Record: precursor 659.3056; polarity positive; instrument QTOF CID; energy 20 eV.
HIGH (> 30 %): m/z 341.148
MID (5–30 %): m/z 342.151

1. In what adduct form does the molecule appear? [2M+Na]+
2. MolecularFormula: C17H22N2O4
